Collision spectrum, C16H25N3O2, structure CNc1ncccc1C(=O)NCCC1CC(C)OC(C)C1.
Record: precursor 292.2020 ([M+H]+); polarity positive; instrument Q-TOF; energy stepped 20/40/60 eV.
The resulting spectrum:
30-100% | 108.0451; 135.0559; 292.2030
5-30% | 78.0348; 80.0505; 107.0611
0-5% | 92.0376; 274.1922
CCS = 181.9
